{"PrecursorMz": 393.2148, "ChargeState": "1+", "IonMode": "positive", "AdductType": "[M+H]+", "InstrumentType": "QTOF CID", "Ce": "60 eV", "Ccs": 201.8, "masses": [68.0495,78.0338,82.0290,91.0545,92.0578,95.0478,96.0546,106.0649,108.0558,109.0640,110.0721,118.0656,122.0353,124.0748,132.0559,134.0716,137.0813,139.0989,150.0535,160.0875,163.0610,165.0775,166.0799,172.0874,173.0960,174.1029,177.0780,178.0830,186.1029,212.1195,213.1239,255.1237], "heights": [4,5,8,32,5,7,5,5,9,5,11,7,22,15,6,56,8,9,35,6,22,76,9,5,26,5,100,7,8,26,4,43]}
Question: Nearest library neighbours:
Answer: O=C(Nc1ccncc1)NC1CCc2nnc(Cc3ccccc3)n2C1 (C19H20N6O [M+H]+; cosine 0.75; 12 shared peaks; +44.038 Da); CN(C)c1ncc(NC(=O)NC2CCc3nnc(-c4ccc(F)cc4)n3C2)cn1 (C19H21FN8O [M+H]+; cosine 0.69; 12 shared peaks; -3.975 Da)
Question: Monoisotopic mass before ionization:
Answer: 392.2073
Question: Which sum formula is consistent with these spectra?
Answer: C20H24N8O
Question: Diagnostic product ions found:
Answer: 91.0545 = benzyl/tropylium
Question: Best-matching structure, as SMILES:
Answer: CN(C)c1ncc(NC(=O)NC2CCc3nnc(Cc4ccccc4)n3C2)cn1
